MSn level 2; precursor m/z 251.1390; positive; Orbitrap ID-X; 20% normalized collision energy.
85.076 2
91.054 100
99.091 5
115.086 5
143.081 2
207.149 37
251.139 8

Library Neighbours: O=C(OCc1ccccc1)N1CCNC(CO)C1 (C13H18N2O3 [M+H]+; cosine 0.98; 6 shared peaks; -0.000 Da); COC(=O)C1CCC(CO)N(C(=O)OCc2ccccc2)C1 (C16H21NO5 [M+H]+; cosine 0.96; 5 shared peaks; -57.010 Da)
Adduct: [M+H]+
Candidate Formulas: C13H18N2O3 (-0.1 ppm), C11H20F2N2S (+0.8 ppm), C8H19ClN6O (+3.3 ppm), C7H19N6O2P (+4.1 ppm); 5 CHNOPSFCl formulas within 5 ppm
Formula: C13H18N2O3
Groups: alcohol, secondary amine, carbamate, benzene ring, piperazine
Smiles: O=C(OCc1ccccc1)N1CCNCC1CO
